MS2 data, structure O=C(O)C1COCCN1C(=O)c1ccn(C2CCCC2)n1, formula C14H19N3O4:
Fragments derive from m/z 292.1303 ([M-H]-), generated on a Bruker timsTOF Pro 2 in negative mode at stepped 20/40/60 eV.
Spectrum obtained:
179.083 / 1000
135.093 / 550
292.131 / 233
67.031 / 57
